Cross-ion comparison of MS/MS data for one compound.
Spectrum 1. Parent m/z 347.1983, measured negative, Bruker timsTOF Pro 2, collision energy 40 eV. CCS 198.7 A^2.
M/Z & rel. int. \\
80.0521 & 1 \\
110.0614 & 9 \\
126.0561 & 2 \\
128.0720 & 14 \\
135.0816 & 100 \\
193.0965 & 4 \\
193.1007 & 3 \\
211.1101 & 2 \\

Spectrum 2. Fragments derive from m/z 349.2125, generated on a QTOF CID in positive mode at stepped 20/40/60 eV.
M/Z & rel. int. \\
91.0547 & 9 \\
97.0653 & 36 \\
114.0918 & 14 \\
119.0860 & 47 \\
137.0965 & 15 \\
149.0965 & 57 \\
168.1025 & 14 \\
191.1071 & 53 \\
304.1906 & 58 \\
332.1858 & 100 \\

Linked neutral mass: 348.2056 from 347.1983 as [M-H]-; 348.2052 from 349.2125 as [M+H]+
1. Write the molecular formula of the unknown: C19H28N2O4
2. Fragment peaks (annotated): from the [M+H]+ precursor, 332.1858 C19H26NO4+; 304.1906 C18H26NO3+; 191.1071 C12H15O2+; 149.0965 C10H13O+; 119.0860 C9H11+
3. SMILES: Cc1cc(C)c(C)c(OCCC(=O)NCC2(C(N)=O)CCOCC2)c1
